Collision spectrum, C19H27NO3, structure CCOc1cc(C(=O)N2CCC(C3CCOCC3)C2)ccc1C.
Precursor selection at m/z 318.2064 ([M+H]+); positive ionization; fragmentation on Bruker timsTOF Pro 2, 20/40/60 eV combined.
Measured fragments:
77.039 4 C6H5+
79.055 4 C6H7+
91.055 9 C7H7+
105.071 2 C8H9+
106.042 2 C7H6O+
107.050 4 C7H7O+
135.045 9 C8H7O2+
135.082 7 C9H11O+
163.077 76 C10H11O2+
182.119 2 C10H16NO2+
318.208 100 C19H28NO3+
